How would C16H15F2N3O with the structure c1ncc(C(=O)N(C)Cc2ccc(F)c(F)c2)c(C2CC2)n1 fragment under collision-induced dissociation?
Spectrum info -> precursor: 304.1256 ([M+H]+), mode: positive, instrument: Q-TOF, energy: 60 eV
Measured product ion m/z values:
77.0391 13
92.0377 8
92.0502 20
94.0657 9
101.0203 22
107.0298 15
107.0611 7
119.0612 25
127.0361 100
133.0403 6
134.0723 6
135.0564 8
148.0516 10
162.0669 48
CCS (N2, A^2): 170.2
